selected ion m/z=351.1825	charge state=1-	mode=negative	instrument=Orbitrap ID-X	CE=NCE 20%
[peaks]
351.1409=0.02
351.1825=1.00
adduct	[M-H]-
candidate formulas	C20H24N4O2 (-0.4 ppm), C13H24N10S (-2.4 ppm), C17H25FN4O3 (-3.7 ppm), C13H21FN10O (+4.0 ppm), C17H30F2O3S (+4.0 ppm); 19 CHNOPSFCl formulas within 5 ppm
formula	C20H24N4O2
